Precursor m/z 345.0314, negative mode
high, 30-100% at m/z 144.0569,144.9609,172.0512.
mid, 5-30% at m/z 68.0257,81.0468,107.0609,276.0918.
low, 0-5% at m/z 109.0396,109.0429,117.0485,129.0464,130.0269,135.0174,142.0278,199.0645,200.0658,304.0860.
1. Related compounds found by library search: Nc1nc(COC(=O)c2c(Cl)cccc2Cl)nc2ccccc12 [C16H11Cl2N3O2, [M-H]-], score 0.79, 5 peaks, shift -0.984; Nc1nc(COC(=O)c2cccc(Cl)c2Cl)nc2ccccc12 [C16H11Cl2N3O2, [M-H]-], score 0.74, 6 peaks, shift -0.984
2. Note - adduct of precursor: [M-H]-
3. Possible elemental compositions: C16H12Cl2N4O (-0.4 ppm), C13H11N6O2PS (-4.3 ppm), C13H9F3N2O6 (-7.5 ppm), C19H7F5O (-8.8 ppm); 133 CHNOPSFCl formulas within 10 ppm
4. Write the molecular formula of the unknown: C16H12Cl2N4O
5. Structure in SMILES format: O=C(NCc1cccc(-n2cncn2)c1)c1c(Cl)cccc1Cl
6. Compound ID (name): 2,6-dichloro-N-{[3-(1H-1,2,4-triazol-1-yl)phenyl]methyl}benzamide
7. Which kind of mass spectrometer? Bruker timsTOF Pro 2
8. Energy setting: 40 eV
9. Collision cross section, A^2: 177.6
